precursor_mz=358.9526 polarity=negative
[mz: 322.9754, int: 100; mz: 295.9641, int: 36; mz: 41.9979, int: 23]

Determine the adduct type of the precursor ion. [M+Cl]-
Best-fit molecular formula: C9H8BrF3N4O
Precursor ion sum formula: C9H8BrClF3N4O-
Annotate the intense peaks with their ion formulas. 322.9754 C9H7BrF3N4O-, 295.9641 C8H6BrF3N3O-, 41.9979 CNO-
Candidate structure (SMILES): Cc1c(Br)c(C(F)(F)F)nn1CC(=O)NCC#N
Instrument: Orbitrap ID-X
Energy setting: merged NCE 15/20/60
